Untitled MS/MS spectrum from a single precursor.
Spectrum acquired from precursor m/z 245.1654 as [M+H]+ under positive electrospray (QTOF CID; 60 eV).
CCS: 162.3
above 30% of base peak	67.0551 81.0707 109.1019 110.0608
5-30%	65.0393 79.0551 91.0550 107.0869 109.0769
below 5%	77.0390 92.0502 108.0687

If [M+H]+ is correct, the neutral compound is 245.1654 - 1.0073 = 244.1581 Da.
10 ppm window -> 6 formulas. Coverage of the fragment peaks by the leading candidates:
C15H20N2O +2.3 ppm, 98%
C12H21FN2O2 -2.4 ppm, 93%
C13H25O2P -4.5 ppm, 74%
C14H25ClO -5.2 ppm, 61%
C8H17FN8 +8.6 ppm, 87%
C15H20N2O was retained as the molecular formula: +2.3 ppm, RDBE 7, best fragment agreement.
MS2 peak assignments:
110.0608 C6H8NO+, loss of C9H13N
109.1019 C8H13+, loss of C7H8N2O
109.0769 C6H9N2+, loss of C9H12O
107.0869 C8H11+, loss of C7H10N2O
91.0550 C7H7+, loss of C8H14N2O
81.0707 C6H9+, loss of C9H12N2O
79.0551 C6H7+, loss of C9H14N2O
67.0551 C5H7+, loss of C10H14N2O
65.0393 C5H5+, loss of C10H16N2O
Structure: O=C(Nc1ccncc1C)C12CCCC1CCC2 (C15H20N2O).
